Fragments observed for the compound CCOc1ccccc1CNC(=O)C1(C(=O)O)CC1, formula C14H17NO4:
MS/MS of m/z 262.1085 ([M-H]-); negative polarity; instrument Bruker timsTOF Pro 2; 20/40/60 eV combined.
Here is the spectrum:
189.079=100 <C11H11NO2->; 120.045=73 <C7H6NO->; 118.030=31 <C7H4NO->; 93.035=28 <C6H5O->; 262.109=26 <C14H16NO4->; 84.046=11 <C4H6NO->; 218.119=5 <C13H16NO2->
